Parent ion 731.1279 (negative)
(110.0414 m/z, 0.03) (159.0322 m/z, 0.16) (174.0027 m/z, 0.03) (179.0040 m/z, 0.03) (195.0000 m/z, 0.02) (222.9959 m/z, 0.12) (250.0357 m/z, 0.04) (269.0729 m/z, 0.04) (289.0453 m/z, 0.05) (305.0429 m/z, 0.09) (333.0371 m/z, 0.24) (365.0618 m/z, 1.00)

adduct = [2M-H]-
neutral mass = 366.0686
formula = C16H15FN2O5S
groups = ester; amide; methoxy; aniline nitrogen; sulfonamide; benzene ring; aryl fluoride
smiles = COC(=O)CNC(=O)c1cccc(S(=O)(=O)Nc2ccc(F)cc2)c1
instrument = Bruker timsTOF Pro 2
collision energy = 60 eV
ccs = 249.6
